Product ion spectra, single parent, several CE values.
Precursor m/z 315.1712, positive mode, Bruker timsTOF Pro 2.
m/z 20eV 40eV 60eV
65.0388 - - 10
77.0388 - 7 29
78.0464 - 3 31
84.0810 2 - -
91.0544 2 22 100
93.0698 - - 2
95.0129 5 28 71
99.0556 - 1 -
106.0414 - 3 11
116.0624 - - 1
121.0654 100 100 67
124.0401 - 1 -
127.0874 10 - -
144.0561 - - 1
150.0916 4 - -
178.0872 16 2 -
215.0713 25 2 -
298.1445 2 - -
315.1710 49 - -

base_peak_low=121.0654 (C8H9O+); base_peak_high=91.0544 (C7H7+)
Question: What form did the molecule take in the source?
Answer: [M+H-H2O]+
Question: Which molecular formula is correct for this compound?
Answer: C18H24N2O4
Question: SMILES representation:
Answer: O=C(C1COCCO1)N1CCN(Cc2ccc3c(c2)CCO3)CC1
